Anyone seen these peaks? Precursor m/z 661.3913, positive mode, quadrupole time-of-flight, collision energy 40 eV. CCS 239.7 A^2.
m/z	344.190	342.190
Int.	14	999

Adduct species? [2M+Na]+
Monoisotopic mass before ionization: 319.2008
MolecularFormula: C16H25N5O2
Fragment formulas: 342.190 C16H25N5NaO2+
